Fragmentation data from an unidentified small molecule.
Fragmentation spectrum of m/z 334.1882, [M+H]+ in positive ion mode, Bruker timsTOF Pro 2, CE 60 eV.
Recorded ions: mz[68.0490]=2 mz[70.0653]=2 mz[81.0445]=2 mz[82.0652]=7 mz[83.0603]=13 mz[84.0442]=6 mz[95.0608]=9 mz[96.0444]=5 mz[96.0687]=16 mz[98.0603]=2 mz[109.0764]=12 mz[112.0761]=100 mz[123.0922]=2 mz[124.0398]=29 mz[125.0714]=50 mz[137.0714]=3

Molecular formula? C16H23N5O3
Top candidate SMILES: CCc1ocnc1C(=O)NCC1OCCN(C)C1c1cncn1C
